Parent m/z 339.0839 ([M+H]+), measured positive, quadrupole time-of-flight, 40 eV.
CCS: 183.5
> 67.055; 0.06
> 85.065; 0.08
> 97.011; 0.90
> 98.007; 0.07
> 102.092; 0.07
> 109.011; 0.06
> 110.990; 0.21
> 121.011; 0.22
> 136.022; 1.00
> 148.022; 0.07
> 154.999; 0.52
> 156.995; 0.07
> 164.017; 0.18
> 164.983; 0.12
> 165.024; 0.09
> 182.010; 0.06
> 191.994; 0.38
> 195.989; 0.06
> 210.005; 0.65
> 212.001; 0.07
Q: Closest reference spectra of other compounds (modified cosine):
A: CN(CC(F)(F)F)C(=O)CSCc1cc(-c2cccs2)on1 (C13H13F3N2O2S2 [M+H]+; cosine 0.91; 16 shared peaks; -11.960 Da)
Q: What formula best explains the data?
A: C15H18N2O3S2
Q: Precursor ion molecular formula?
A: C15H19N2O3S2+
Q: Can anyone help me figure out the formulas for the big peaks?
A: 210.005 C9H8NOS2+, 191.994 C9H6NS2+, 164.017 C8H6NOS+, 136.022 C7H6NS+, 110.990 C5H3OS+
Q: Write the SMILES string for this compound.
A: O=C(CSCc1cc(-c2cccs2)on1)NC1CCOCC1
Q: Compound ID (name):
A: N-(oxan-4-yl)-2-({[5-(thiophen-2-yl)-1,2-oxazol-3-yl]methyl}sulfanyl)acetamide
